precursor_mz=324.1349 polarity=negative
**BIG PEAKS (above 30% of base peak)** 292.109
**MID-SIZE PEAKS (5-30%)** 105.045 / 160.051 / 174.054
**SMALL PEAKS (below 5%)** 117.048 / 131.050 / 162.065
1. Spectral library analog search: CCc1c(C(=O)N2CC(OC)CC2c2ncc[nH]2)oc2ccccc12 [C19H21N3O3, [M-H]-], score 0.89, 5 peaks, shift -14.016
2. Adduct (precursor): [M-H]-
3. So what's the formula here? C18H19N3O3
4. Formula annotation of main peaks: 292.109 C17H14N3O2-, 160.051 C8H6N3O-, 105.045 C6H5N2-
5. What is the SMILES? COC1CC(c2ncc[nH]2)N(C(=O)c2cc3cccc(C)c3o2)C1
6. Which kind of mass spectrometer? Bruker timsTOF Pro 2
7. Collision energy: 20 eV
8. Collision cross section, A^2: 181.8
